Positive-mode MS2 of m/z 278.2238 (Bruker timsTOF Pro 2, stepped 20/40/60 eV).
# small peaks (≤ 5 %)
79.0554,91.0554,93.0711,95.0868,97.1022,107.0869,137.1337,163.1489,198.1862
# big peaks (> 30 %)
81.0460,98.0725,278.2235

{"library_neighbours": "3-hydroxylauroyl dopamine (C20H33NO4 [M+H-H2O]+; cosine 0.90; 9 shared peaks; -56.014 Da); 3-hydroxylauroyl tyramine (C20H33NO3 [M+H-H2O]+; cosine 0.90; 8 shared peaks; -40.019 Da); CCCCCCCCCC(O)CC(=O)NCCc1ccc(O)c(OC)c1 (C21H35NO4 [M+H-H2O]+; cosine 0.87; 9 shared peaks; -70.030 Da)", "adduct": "[M+H]+", "formula": "C16H27N3O", "precursor_ion": "C16H28N3O+", "fragments": "98.0725 C4H8N3+, 81.0460 C4H5N2+", "smiles": "C1CC(CC(=O)NCc2ncc[nH]2)CCC1C(C)(C)C", "name": "2-(4-tert-butylcyclohexyl)-N-[(1H-imidazol-2-yl)methyl]acetamide"}
